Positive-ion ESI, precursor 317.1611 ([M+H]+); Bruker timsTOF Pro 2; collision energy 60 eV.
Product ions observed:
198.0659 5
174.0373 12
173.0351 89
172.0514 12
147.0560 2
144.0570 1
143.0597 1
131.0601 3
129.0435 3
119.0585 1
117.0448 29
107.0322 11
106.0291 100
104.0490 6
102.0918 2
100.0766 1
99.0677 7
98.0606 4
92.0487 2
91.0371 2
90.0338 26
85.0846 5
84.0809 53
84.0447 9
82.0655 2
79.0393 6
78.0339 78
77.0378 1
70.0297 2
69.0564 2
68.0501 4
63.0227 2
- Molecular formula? C16H20N4O3
- Can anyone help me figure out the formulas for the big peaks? 198.0659 C11H8N3O+; 173.0351 C9H5N2O2+; 172.0514 C9H6N3O+; 117.0448 C7H5N2+; 106.0291 C6H4NO+; 84.0809 C5H10N+; 84.0447 C4H6NO+; 78.0339 C5H4N+
- What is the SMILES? CN(C)CC1CN(C(=O)c2cc(-c3ccncc3)on2)CCO1
